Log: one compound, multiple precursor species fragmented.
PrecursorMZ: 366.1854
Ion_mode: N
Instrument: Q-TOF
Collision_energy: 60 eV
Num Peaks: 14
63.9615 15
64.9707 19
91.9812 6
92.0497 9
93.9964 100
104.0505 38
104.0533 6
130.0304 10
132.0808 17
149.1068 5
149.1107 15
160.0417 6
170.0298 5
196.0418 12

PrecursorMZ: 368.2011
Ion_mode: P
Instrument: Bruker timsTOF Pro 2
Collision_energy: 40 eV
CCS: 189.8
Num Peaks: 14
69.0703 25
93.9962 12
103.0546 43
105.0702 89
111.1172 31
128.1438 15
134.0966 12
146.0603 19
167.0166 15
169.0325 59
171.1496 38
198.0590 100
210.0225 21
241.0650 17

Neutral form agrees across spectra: 367.1927 from 366.1854 as [M-H]-, 367.1938 from 368.2011 as [M+H]+.
Q: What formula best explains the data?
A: C18H29N3O3S
Q: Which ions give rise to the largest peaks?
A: from the [M-H]- precursor, 132.0808 C9H10N-; 93.9964 CH4NO2S-; 92.0497 C6H6N-; 64.9707 HO2S-; 63.9615 O2S-
Q: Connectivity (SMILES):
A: CNS(=O)(=O)c1cccc(C(C)NC(=O)NC2CCC(C)(C)CC2)c1
